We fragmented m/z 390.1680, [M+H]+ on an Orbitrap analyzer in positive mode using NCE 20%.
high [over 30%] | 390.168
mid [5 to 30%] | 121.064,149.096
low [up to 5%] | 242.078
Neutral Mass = 389.1600
Candidate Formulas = C15H30F2NO4PS (+1.5 ppm), C20H19N7O2 (+1.8 ppm), C14H26F3N3O4S (+2.9 ppm), C14H21F2N7O4 (-4.1 ppm), C15H33FNO3PS2 (-4.2 ppm); 51 CHNOPSFCl formulas within 5 ppm
Formula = C20H19N7O2
Fragments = 242.078 C10H8N7O+, 149.096 C10H13O+, 121.064 C8H9O+
Class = Organoheterocyclic compounds > Triazolopyrimidines
Smiles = COc1ccc(CCCn2ncc3c2nc(N)n2nc(-c4ccco4)nc32)cc1
